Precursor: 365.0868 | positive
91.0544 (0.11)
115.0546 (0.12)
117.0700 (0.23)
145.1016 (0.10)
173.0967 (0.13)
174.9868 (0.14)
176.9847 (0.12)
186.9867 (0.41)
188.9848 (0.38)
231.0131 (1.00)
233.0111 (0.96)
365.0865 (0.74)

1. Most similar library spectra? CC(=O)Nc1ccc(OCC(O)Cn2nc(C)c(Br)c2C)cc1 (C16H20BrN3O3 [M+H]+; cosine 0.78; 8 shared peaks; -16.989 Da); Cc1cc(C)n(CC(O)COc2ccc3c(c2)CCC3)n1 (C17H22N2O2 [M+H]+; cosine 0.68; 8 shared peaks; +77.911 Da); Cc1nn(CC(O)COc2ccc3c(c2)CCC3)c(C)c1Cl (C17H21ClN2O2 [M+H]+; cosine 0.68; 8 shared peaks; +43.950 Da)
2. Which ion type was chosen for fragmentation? [M+H]+
3. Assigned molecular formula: C17H21BrN2O2
4. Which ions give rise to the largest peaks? 231.0131 C8H12BrN2O+; 186.9867 C6H8BrN2+; 174.9868 C5H8BrN2+; 173.0967 C12H13O+; 117.0700 C9H9+
5. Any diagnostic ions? 91.0544 = benzyl/tropylium
6. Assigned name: 1-(4-bromo-3,5-dimethyl-1H-pyrazol-1-yl)-3-(2,3-dihydro-1H-inden-5-yloxy)propan-2-ol
7. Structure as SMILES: Cc1nn(CC(O)COc2ccc3c(c2)CCC3)c(C)c1Br
8. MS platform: Bruker timsTOF Pro 2
9. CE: stepped 20/40/60 eV
10. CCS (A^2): 180.0
